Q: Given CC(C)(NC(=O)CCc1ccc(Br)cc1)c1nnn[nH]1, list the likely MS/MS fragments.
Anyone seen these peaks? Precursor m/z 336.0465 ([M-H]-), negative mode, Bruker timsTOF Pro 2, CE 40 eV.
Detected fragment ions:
strong (>30%): 78.9182 81.0454 109.0510 225.9874
medium (5-30%): 126.0786 208.9612
weak (<5%): 336.0450
Collision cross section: 189.3
